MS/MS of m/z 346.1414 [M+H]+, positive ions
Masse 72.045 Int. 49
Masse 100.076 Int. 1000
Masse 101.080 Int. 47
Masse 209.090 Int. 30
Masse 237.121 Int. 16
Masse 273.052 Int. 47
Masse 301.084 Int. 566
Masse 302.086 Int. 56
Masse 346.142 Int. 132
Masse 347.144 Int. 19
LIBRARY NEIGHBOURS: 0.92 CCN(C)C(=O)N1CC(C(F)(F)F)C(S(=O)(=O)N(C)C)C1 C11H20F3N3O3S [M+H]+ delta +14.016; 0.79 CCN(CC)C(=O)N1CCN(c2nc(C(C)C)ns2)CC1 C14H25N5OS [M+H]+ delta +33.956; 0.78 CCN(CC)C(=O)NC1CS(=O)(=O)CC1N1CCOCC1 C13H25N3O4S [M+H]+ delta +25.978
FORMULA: C12H22F3N3O3S
FRAGMENTS: 301.084 C10H16F3N2O3S+; 273.052 C8H12F3N2O3S+; 100.076 C5H10NO+; 72.045 C3H6NO+
RDBE: 2
GROUPS: sulfonamide, urea, pyrrolidine, trifluoromethyl
SMILES: CCN(CC)C(=O)N1CC(C(F)(F)F)C(S(=O)(=O)N(C)C)C1
NAME: (3S,4S)-3-(dimethylsulfamoyl)-N,N-diethyl-4-(trifluoromethyl)pyrrolidine-1-carboxamide
INSTRUMENT: Bruker timsTOF Pro 2
COLLISION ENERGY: 20 eV
CCS: 167.0
